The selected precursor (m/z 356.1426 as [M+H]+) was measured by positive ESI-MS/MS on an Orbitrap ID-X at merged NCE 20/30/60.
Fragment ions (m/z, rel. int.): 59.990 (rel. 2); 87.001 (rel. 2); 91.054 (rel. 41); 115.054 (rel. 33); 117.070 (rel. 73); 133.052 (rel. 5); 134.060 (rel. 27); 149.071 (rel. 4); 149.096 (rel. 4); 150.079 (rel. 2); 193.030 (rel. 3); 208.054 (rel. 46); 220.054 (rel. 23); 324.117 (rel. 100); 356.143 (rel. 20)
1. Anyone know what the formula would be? C19H21N3O2S
2. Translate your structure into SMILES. [nH]1nc(SCC(Cc2ccccc2)OC)nc1-c1ccc(OC)cc1
